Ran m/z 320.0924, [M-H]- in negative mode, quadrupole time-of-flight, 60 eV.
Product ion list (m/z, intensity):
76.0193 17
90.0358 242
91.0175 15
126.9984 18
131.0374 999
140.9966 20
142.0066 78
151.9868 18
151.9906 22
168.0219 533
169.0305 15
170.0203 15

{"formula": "C14H16ClN5O2", "smiles": "CC(C)c1nnnn1CC(=O)N1CCOc2c(Cl)cccc21"}
